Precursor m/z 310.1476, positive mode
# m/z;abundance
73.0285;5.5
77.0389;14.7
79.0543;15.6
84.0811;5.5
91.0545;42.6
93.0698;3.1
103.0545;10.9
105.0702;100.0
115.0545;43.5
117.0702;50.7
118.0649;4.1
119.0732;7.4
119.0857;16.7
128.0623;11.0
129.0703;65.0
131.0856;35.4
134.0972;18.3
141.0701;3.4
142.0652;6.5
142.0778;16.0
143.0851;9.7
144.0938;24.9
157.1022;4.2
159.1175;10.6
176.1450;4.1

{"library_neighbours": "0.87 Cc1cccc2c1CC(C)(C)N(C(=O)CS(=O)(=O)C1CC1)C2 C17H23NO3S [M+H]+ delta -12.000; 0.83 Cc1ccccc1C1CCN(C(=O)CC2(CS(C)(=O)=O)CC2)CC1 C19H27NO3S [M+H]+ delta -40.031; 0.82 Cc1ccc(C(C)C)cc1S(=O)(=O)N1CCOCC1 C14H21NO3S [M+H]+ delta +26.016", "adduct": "[M+H]+", "neutral_mass": "309.1399", "candidate_formulas": "C16H23NO3S (+1.5 ppm), C14H25F2NS2 (+2.2 ppm), C16H20FNO4 (+8.7 ppm); 26 CHNOPSFCl formulas within 10 ppm", "formula": "C16H23NO3S", "fragments": "144.0938 C11H12+, 134.0972 C9H12N+, 131.0856 C10H11+, 129.0703 C10H9+, 117.0702 C9H9+, 115.0545 C9H7+, 105.0702 C8H9+, 91.0545 C7H7+", "rdbe": "6", "groups": "amide; sulfone; benzene ring; pyrrolidine", "name": "3-methanesulfonyl-1-[2-methyl-4-(2-methylphenyl)pyrrolidin-1-yl]propan-1-one", "smiles": "Cc1ccccc1C1CC(C)N(C(=O)CCS(C)(=O)=O)C1", "instrument": "Bruker timsTOF Pro 2", "collision_energy": "60 eV", "ccs": "176.4"}
